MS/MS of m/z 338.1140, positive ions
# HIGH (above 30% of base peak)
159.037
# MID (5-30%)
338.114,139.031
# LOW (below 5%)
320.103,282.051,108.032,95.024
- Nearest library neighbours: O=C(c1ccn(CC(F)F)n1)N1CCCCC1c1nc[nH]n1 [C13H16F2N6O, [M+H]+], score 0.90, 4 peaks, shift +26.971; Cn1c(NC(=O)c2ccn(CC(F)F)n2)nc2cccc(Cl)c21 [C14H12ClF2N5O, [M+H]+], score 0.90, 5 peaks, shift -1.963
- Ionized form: [M+H]+
- Neutral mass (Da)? 337.1060
- What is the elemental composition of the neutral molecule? C16H17F2N3OS
- Formula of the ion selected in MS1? C16H18F2N3OS+
- Record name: 4-[1-(2,2-difluoroethyl)-1H-pyrazole-3-carbonyl]-2,2-dimethyl-3,4-dihydro-2H-1,4-benzothiazine
- Structure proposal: CC1(C)CN(C(=O)c2ccn(CC(F)F)n2)c2ccccc2S1
- Which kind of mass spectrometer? Bruker timsTOF Pro 2
- CE: stepped 20/40/60 eV
- Collision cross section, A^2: 173.1
